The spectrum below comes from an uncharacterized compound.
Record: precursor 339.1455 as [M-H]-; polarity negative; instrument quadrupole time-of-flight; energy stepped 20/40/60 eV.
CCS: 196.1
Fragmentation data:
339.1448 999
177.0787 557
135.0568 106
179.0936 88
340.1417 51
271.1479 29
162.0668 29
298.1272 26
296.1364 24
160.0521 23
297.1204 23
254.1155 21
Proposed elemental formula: C18H20N4O3
Best-matching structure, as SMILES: C=CCOc1ccccc1C(=O)N1CCC(c2cc(O)nc(N)n2)C1
